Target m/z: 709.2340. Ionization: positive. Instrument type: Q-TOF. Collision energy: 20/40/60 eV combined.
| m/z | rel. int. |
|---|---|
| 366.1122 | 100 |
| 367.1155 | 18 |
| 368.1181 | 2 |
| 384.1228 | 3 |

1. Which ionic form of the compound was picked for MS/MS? [2M+Na]+
2. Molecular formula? C19H18FNO4
